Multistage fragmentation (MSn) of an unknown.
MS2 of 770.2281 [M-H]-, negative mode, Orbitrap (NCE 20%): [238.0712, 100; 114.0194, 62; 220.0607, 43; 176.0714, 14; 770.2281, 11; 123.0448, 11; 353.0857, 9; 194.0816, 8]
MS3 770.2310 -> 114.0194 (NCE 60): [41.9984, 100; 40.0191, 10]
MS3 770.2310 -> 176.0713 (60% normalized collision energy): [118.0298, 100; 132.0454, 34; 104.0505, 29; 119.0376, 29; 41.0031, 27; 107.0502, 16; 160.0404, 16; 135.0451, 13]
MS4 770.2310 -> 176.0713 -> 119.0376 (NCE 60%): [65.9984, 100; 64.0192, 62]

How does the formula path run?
C37H40NO17- -(C33H36O14)-> C4H4NO3-
C37H40NO17- -(C27H30O15)-> C10H10NO2- -(C3H5O)-> C7H5NO-
{"formula": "C37H41NO17", "class": "Phenylpropanoids and polyketides > Tannins > Hydrolyzable tannins", "smiles": "c1c(OC(=O)c2c(C)cc(OC(=O)c3c(C)cc(OC)cc3OC)cc2OC2OC(CO)C(O)C(O)C2OC(C)=O)cc(O)c(C(=O)NC(C)C(=O)O)c1C", "name": "Amidepsine H"}
